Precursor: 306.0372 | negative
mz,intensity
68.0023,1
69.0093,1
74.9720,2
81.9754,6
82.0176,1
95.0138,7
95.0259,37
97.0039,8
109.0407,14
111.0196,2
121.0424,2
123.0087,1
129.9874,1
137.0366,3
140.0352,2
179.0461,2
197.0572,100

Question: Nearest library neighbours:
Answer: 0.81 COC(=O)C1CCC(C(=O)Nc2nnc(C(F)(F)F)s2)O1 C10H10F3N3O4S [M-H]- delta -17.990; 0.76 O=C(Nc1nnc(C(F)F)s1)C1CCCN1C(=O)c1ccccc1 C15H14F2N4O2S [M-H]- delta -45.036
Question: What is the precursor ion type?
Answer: [M-H]-
Question: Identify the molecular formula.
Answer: C10H11F2N3O4S
Question: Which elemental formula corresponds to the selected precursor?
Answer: C10H10F2N3O4S-
Question: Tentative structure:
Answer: COC(=O)C1CCC(C(=O)Nc2nnc(C(F)F)s2)O1
Question: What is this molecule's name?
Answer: methyl (2R,5S)-5-{[5-(difluoromethyl)-1,3,4-thiadiazol-2-yl]carbamoyl}oxolane-2-carboxylate
Question: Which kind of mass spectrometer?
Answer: Bruker timsTOF Pro 2
Question: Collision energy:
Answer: 60 eV
Question: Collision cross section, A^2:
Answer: 161.1
